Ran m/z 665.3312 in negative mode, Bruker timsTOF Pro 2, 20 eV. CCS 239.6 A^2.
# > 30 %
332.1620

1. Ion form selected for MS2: [2M-H]-
2. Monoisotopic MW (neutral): 333.1689
3. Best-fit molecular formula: C17H23N3O4
4. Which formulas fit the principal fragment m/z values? 332.1620 C17H22N3O4-
